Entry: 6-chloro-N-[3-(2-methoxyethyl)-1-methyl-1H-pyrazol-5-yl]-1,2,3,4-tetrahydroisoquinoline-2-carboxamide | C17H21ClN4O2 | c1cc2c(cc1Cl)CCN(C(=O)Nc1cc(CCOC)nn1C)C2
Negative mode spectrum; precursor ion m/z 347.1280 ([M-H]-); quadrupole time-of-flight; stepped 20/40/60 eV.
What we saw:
94.040 5
139.075 48
152.083 6
154.099 100
192.022 9
347.128 85
